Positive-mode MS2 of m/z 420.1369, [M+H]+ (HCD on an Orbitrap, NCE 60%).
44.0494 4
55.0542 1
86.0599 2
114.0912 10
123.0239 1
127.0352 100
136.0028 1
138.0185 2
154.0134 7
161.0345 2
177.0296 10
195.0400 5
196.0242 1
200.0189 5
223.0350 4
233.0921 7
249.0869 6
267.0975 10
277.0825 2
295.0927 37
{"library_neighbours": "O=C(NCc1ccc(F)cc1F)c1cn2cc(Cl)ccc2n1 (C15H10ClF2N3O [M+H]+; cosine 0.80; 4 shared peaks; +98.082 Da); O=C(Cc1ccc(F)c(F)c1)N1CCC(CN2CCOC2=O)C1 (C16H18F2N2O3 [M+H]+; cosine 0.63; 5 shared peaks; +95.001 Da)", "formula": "C20H19F2N3O5", "fragments": "249.0869 C12H13N2O4+; 233.0921 C12H13N2O3+; 177.0296 C8H5N2O3+; 127.0352 C7H5F2+; 114.0912 C6H12NO+", "class": "Organoheterocyclic compounds > Pyridines and derivatives > Pyridinecarboxylic acids and derivatives", "name": "Dolutegravir", "smiles": "CC1CCOC2Cn3cc(C(=O)NCc4ccc(F)cc4F)c(=O)c(O)c3C(=O)N12"}
